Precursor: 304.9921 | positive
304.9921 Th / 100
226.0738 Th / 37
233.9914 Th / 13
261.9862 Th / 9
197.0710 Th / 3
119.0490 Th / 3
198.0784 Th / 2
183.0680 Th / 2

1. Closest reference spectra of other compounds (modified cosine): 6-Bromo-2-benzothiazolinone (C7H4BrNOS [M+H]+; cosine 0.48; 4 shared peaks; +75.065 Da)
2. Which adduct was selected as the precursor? [M+H]+
3. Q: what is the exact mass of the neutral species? 303.9847
4. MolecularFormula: C13H9BrN2O2
5. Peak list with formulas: 226.0738 C13H10N2O2+, 197.0710 C12H9N2O+
6. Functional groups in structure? benzene ring, furan, aryl bromide
7. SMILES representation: c1(-c2nnc(-c3ccc(Br)o3)o2)ccc(C)cc1
8. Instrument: Orbitrap ID-X
9. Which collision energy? NCE 20
